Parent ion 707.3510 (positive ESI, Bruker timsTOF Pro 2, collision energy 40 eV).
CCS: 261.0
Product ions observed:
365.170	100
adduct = [2M+Na]+
neutral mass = 342.1804
formula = C17H22N6O2
